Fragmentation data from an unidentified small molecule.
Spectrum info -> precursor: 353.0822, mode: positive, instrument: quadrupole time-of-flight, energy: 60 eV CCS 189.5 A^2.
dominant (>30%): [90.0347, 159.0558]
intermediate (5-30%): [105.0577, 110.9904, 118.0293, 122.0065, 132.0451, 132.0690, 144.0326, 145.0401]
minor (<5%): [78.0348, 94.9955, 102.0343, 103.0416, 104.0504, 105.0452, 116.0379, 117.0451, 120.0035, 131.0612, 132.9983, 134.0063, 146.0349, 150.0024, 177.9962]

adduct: [M+H]+
formula: C16H12N6O2S
smiles: Cn1nnnc1-c1cccc(NC(=O)c2cc(-c3cccs3)on2)c1
name: N-[3-(1-methyl-1H-1,2,3,4-tetrazol-5-yl)phenyl]-5-(thiophen-2-yl)-1,2-oxazole-3-carboxamide
